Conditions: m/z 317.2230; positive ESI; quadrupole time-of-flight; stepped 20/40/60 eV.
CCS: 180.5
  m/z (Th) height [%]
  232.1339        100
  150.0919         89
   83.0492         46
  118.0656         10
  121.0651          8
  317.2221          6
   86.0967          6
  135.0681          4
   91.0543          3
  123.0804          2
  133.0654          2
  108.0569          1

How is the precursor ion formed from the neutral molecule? [M+H]+. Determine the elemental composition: C19H28N2O2. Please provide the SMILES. COc1ccc(C(CNC(=O)C2CC2C)N2CCCCC2)cc1. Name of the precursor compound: N-[2-(4-methoxyphenyl)-2-(piperidin-1-yl)ethyl]-2-methylcyclopropane-1-carboxamide.
